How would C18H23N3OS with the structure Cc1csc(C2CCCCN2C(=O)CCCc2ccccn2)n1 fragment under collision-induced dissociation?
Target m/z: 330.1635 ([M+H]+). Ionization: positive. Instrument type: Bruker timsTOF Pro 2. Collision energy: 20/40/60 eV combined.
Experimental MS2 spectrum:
# +++ (>30%)
148.0764 / 120.0812
# ++ (5-30%)
330.1643 / 92.0502
# + (<5%)
84.0816 / 100.0222 / 183.0956
